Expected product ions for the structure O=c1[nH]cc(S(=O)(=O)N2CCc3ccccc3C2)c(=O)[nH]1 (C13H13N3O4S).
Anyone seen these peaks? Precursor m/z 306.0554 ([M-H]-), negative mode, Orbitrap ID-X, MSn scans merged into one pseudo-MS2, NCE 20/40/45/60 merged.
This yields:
big peaks, over 30%: m/z 41.9982 / 306.0553
mid-size peaks, 5 to 30%: m/z 60.9751 / 82.0171 / 110.0121 / 173.9734
small peaks, up to 5%: m/z 126.0069
